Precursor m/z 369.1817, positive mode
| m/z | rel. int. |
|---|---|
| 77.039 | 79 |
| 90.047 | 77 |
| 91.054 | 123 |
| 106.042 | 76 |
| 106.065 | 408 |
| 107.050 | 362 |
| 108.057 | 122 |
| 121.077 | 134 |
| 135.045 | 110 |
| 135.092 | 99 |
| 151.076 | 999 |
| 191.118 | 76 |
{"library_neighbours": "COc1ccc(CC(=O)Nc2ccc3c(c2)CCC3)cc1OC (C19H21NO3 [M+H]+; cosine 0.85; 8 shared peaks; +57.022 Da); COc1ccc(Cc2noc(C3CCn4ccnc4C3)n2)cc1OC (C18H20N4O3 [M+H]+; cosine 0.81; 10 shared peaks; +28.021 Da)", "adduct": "[M+H]+", "neutral_mass": "368.1736", "formula": "C21H24N2O4", "precursor_ion": "C21H25N2O4+", "diagnostic_ions": "107.050 = hydroxybenzyl, 91.054 = benzyl/tropylium, 77.039 = phenyl", "smiles": "COc1ccc(CC(=O)Nc2ccc(N3CCCC3=O)c(C)c2)cc1OC", "instrument": "Bruker timsTOF Pro 2", "collision_energy": "60 eV"}
